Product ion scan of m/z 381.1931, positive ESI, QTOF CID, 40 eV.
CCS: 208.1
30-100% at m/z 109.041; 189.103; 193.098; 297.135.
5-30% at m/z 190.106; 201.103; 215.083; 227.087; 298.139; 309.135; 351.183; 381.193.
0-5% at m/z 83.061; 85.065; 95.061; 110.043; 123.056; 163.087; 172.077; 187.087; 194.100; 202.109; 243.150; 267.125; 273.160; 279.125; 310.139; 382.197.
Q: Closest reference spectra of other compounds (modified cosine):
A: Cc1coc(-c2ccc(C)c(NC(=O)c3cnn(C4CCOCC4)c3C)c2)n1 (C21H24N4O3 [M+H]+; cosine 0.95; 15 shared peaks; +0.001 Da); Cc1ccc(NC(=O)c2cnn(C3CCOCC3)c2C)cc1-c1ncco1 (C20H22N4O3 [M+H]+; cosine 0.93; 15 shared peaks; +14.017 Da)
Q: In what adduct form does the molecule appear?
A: [M+H]+
Q: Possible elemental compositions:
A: C14H30ClN6O2P (+0.5 ppm), C13H26ClFN8O2 (+1.8 ppm), C21H24N4O3 (+2.6 ppm), C18H30F2O4S (+6.7 ppm), C18H26ClFN6 (-8.8 ppm); 66 CHNOPSFCl formulas within 10 ppm
Q: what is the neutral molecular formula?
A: C21H24N4O3
Q: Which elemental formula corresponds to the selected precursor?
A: C21H25N4O3+
Q: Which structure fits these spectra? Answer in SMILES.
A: Cc1nc(-c2cccc(NC(=O)c3cnn(C4CCOCC4)c3C)c2)oc1C
